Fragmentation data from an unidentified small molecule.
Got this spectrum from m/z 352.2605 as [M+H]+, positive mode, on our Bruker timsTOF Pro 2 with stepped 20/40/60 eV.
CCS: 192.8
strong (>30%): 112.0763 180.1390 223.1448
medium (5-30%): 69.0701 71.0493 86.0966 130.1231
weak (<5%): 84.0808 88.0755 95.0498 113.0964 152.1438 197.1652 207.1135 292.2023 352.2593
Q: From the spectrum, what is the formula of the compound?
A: C19H33N3O3
Q: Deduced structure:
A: CC(C)OC1(C)CC1NC(=O)NC1CCC(C(=O)N2CCCCC2)C1
